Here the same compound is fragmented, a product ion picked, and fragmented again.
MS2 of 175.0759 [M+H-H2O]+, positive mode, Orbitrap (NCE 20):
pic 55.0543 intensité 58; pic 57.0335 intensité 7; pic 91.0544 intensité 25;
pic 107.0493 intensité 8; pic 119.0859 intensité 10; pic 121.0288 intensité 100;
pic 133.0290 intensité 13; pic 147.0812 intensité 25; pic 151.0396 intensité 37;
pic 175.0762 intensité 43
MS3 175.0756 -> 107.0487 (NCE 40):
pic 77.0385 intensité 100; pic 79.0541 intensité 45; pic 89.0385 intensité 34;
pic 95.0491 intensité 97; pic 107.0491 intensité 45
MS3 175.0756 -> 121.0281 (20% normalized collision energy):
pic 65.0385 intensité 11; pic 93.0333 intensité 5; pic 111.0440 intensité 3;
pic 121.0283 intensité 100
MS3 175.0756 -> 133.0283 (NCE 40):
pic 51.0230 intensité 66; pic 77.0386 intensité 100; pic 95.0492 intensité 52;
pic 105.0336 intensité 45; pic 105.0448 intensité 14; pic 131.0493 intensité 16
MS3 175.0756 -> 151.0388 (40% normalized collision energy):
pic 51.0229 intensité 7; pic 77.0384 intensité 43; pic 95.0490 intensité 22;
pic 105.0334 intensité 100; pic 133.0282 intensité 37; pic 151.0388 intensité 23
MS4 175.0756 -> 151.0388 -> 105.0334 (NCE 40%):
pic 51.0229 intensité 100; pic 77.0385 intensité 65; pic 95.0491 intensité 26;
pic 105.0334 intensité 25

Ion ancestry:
C11H11O2+ -(C4H4O)-> C7H7O+
C11H11O2+ -(C4H6)-> C7H5O2+
C11H11O2+ -(C3H6)-> C8H5O2+
Give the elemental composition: C11H12O3. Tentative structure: O=C(O)c1ccccc1OC1CCC1. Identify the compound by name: 2-cyclobutoxybenzoic acid.
